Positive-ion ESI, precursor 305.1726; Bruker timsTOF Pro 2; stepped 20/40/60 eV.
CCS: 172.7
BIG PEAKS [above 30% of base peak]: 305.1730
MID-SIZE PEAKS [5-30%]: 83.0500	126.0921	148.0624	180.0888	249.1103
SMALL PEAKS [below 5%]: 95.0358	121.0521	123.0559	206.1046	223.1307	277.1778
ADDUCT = [M+H]+
FORMULA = C14H20N6O2
SMILES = COCc1cc(N2CCNC(=O)C2C(C)C)n2ncnc2n1
